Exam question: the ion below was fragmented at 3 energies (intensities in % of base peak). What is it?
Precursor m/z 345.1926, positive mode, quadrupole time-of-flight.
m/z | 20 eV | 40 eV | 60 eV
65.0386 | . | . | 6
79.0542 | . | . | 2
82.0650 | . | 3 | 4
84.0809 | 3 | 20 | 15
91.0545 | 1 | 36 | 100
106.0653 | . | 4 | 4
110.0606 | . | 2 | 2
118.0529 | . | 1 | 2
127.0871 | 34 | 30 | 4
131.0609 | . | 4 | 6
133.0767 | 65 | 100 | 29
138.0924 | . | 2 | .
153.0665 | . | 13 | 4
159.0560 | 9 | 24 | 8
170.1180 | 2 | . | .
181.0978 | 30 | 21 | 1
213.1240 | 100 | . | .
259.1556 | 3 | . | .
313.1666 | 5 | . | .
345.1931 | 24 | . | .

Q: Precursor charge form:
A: [M+NH4]+
Q: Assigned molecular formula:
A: C18H21N3O3
Q: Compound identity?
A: 1-(2-methylpropanoyl)-N-[4-(1,3-oxazol-2-yl)phenyl]pyrrolidine-2-carboxamide
Q: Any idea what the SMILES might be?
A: o1ccnc1-c1ccc(NC(=O)C2CCCN2C(=O)C(C)C)cc1
